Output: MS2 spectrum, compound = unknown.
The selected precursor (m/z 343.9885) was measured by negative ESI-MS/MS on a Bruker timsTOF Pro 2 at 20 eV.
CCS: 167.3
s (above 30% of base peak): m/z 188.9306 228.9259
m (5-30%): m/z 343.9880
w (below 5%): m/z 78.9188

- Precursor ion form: [M-H]-
- Exact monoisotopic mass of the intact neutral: 344.9960
- Give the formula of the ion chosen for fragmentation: C11H11BrN3O5-
- Composition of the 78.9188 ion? Br-
- What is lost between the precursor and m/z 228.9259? C5H9NO2
- Molecular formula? C11H12BrN3O5
- IHD? 7
- Annotated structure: O=C(O)C1CCCN1C(=O)Cn1cc(Br)c(=O)[nH]c1=O
- Record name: (2R)-1-[2-(5-bromo-2,4-dioxo-1,2,3,4-tetrahydropyrimidin-1-yl)acetyl]pyrrolidine-2-carboxylic acid
